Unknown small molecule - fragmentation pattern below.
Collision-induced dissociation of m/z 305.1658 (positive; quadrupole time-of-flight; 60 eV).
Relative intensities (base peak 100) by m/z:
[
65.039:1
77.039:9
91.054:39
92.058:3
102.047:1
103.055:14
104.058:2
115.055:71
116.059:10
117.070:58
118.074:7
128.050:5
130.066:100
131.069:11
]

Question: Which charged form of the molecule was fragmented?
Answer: [M+H]+
Question: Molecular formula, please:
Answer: C20H20N2O
Question: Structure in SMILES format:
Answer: CN(C(=O)Cc1c[nH]c2ccccc12)C1Cc2ccccc2C1
